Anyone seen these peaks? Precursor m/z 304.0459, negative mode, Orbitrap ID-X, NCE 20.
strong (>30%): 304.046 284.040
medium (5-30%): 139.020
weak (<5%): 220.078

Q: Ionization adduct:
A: [M-H]-
Q: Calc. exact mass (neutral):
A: 305.0533
Q: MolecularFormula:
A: C12H13F2NO4S
Q: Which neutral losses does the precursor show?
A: FH (hydrogen fluoride) to 284.040
Q: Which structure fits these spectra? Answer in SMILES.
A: Cc1cc(F)c(S(=O)(=O)NC(=O)C2(C)COC2)cc1F
